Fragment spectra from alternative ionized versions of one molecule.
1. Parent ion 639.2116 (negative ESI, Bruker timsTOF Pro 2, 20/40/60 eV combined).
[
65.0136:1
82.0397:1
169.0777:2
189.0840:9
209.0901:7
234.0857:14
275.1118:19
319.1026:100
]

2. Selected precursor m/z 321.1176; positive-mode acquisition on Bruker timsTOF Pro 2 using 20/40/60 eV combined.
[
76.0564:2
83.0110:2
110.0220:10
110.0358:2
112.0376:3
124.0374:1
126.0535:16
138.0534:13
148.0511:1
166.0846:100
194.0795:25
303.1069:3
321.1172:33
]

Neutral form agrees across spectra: 320.1094 from 639.2116 as [2M-H]-, 320.1103 from 321.1176 as [M+H]+.
FORMULA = C12H15F3N4O3
FRAGMENTS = from the [2M-H]- precursor, 319.1026 C12H14F3N4O3-; 189.0840 C8H11F2N2O-
NAME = 3-[1-(2,2,2-trifluoroethyl)piperidine-3-amido]-1H-pyrazole-5-carboxylic acid
SMILES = O=C(O)c1cc(NC(=O)C2CCCN(CC(F)(F)F)C2)n[nH]1
